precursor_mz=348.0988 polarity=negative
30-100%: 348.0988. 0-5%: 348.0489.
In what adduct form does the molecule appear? [M-H]-. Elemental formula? C19H15N3O4. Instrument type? Orbitrap ID-X. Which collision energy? 20% (normalized).
